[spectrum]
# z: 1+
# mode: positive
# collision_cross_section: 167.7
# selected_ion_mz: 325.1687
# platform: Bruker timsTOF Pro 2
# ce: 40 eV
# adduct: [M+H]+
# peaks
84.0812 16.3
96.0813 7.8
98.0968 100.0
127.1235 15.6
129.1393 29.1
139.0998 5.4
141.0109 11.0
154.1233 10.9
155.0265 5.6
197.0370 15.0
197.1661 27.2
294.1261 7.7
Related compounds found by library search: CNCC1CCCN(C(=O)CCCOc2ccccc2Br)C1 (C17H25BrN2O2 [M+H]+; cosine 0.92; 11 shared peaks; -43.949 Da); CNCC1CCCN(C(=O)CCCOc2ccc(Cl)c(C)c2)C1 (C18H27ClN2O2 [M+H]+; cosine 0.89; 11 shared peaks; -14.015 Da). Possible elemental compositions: C10H25ClN8S (+0.9 ppm), C17H25ClN2O2 (+3.0 ppm), C15H21F5N2 (-3.3 ppm), C12H25FN4O3S (-5.3 ppm), C10H19F3N8O (-6.1 ppm); 33 CHNOPSFCl formulas within 10 ppm. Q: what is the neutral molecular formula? C17H25ClN2O2. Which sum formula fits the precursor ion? C17H26ClN2O2+. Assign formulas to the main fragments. 197.1661 C11H21N2O+; 129.1393 C7H17N2+; 98.0968 C6H12N+. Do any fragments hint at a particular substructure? 84.0812 = tetrahydropyridinium (piperidine type). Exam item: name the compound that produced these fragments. 4-(2-chlorophenoxy)-1-{3-[(methylamino)methyl]piperidin-1-yl}butan-1-one. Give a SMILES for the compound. c1ccc(Cl)c(OCCCC(=O)N2CCCC(CNC)C2)c1.
